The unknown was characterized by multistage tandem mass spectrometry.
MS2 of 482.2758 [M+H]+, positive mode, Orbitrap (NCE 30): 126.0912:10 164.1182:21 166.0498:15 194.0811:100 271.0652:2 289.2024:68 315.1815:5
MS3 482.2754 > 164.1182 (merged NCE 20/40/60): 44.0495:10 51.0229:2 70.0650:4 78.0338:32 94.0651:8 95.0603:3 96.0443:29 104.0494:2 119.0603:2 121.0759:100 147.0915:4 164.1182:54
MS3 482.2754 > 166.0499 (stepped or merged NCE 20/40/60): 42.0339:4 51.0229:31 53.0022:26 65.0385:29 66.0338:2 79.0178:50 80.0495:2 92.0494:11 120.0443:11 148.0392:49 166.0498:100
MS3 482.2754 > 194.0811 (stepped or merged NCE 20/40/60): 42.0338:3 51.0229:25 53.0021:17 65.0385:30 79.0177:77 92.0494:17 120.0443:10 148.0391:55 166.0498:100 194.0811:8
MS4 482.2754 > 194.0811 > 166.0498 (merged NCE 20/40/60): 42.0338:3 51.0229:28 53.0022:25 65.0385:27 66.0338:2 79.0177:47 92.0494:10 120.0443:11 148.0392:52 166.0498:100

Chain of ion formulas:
C26H36N5O4+ -(C17H22N2O4)-> C9H14N3+
C26H36N5O4+ -(C18H28N4O)-> C8H8NO3+
C26H36N5O4+ -(C16H24N4O)-> C10H12NO3+ -(C2H4)-> C8H8NO3+
Neutral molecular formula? C26H35N5O4. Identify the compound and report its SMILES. CCOC(=O)c1[nH]c(C)c(C(=O)N2CCC(CC(=O)N3CCN(c4ccccn4)CC3)CC2)c1C.
